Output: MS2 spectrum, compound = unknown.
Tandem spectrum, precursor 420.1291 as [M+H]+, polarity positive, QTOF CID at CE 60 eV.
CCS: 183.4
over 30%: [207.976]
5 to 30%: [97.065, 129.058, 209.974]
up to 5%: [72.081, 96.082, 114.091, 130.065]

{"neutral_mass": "419.1208", "precursor_ion": "C20H27BrN3O2+", "fragments": "207.976 C9H7BrN+, 129.058 C9H7N+, 97.065 C6H9O+", "diagnostic_ions": "130.065 = indolylmethyl (quinolinium)", "formula": "C20H26BrN3O2", "rdbe": "9", "groups": "amide, tertiary amine, benzene ring, indole, pyrrolidine, aryl bromide", "smiles": "O=C(Cc1c[nH]c2cccc(Br)c12)NCC1(N2CCCC2)CCOCC1"}
